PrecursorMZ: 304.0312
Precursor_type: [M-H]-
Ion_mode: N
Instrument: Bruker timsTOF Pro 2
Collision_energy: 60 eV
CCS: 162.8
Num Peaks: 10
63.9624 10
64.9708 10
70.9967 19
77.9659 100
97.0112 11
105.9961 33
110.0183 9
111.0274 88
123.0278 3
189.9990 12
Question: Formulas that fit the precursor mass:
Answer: C11H15NO5S2 (-2.3 ppm), C6H11Cl2F2N7O (+4.8 ppm), C10H7F4N5S (+8.7 ppm); 59 CHNOPSFCl formulas within 10 ppm
Question: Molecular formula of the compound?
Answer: C11H15NO5S2
Question: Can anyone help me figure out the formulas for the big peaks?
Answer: 189.9990 C6H8NO2S2-; 111.0274 C6H7S-; 110.0183 C6H6S-; 105.9961 C2H4NO2S-; 97.0112 C5H5S-; 77.9659 NO2S-; 64.9708 HO2S-; 63.9624 O2S-
Question: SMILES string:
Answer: Cc1cc(C)c(S(=O)(=O)N2CCOC(C(=O)O)C2)s1
